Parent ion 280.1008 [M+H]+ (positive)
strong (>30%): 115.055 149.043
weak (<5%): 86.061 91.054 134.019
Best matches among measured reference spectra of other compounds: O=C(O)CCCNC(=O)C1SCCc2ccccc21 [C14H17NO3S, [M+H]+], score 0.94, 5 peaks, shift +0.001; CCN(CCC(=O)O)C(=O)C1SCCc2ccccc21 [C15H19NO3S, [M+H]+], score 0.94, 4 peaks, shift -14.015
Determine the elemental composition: C14H17NO3S
Assigned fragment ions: 149.043 C9H9S+; 115.055 C9H7+
Translate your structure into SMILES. CC(CNC(=O)C1SCCc2ccccc21)C(=O)O
Instrument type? Bruker timsTOF Pro 2
Collision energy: 40 eV
CCS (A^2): 158.9
